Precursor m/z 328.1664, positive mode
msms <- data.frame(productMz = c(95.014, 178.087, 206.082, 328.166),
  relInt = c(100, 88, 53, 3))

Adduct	[M+H]+
Neutral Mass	327.1583
Candidate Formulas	C13H24F3N3OS (-0.3 ppm), C18H21N3O3 (+2.5 ppm), C18H21F4N (-5.8 ppm); 36 CHNOPSFCl formulas within 10 ppm
Formula	C18H21N3O3
Fragments	206.082 C11H12NO3+; 178.087 C10H12NO2+; 95.014 C5H3O2+
Smiles	n1cccc(CCNC(=O)C2CCCCN2C(=O)c2ccco2)c1
Instrument	Bruker timsTOF Pro 2
Collision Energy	stepped 20/40/60 eV
Ccs	171.1
